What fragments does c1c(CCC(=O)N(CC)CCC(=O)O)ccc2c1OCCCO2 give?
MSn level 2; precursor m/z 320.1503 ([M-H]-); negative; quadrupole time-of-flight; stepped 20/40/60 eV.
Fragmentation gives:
strong (>30%): 248.129 320.150 116.072
medium (5-30%): 159.081 177.092
weak (<5%): 175.076 135.045
CCS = 182.7
